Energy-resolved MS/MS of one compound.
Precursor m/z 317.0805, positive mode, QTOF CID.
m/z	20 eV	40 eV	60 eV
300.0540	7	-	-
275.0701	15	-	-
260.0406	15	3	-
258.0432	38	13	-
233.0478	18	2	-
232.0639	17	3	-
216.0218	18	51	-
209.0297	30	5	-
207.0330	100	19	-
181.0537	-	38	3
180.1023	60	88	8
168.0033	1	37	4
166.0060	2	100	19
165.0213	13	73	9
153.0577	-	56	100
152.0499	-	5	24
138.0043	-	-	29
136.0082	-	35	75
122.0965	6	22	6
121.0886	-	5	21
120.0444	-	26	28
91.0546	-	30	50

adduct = [M+H]+
fragments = 275.0701 C13H12ClN4O+; 233.0478 C12H10ClN2O+; 216.0218 C12H7ClNO+; 207.0330 C10H8ClN2O+; 181.0537 C9H10ClN2+; 166.0060 C8H5ClNO+; 165.0213 C8H6ClN2+; 91.0546 C7H7+
formula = C15H13ClN4O2
smiles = c1ccc(C(=O)NC(c2ccc(Cl)cc2)c2noc(C)n2)[nH]1
